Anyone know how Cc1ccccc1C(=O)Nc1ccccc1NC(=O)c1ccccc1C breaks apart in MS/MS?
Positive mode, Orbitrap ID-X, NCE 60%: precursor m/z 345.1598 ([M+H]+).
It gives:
65.0383:2 91.0539:58[C7H7+] 107.0488:2[C7H7O+] 109.0644:17 119.0488:100[C8H7O+] 121.0758:3[C7H9N2+] 155.0368:2 191.1289:7 217.1448:25
